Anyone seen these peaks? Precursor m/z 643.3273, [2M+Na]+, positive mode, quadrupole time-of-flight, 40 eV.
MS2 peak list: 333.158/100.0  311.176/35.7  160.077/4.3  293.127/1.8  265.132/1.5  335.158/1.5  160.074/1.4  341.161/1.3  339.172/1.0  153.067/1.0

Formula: C19H22N2O2
Smiles: Cn1c(C(=O)NC(c2ccccc2)C2CCCC2)cccc1=O
